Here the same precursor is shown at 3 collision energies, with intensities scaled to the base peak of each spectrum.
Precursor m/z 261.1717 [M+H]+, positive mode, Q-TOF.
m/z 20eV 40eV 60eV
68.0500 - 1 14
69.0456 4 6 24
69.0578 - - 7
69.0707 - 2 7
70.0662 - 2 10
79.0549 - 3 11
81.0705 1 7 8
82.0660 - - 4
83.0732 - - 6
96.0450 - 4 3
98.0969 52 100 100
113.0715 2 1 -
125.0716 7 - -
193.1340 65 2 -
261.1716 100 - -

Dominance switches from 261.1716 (C14H21N4O+) to 98.0969 (C6H12N+) across the collision energy range.
Question: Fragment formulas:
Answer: 193.1340 C11H17N2O+; 98.0969 C6H12N+; 79.0549 C6H7+; 69.0456 C3H5N2+; 68.0500 C4H6N+
Question: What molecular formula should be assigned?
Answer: C14H20N4O
Question: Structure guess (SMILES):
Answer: CC1CCN(C(=O)CCCC#N)CC1n1ccnc1
Question: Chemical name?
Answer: 5-[3-(1H-imidazol-1-yl)-4-methylpiperidin-1-yl]-5-oxopentanenitrile
